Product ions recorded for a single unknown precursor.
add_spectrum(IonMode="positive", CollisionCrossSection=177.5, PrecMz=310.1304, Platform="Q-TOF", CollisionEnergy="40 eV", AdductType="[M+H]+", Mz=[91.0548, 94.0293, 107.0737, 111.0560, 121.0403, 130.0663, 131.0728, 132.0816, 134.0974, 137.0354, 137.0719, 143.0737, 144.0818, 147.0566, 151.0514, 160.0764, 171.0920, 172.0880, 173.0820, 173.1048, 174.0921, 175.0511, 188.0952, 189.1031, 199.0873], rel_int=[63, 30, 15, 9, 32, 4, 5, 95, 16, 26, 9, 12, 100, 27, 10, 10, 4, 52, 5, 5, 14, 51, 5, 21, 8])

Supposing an [M+H]+ ion, M works out to 310.1304 - 1.0073 = 309.1231 Da.
Of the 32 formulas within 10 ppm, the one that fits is C16H15N5O2 (+1.8 ppm, RDBE 12).
Candidate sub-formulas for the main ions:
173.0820 C9H9N4+, loss of C7H7NO2
172.0880 C10H10N3+, loss of C6H6N2O2
137.0354 C6H5N2O2+, loss of C10H11N3
121.0403 C6H5N2O+, loss of C10H11N3O
111.0560 C5H7N2O+, loss of C11H9N3O
94.0293 C5H4NO+, loss of C11H12N4O
91.0548 C7H7+, loss of C9H9N5O2
The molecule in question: N-(3-hydroxypyridin-2-yl)-5-methyl-1-(3-methylphenyl)-1H-1,2,3-triazole-4-carboxamide (C16H15N5O2), SMILES Cc1cccc(-n2nnc(C(=O)Nc3ncccc3O)c2C)c1.
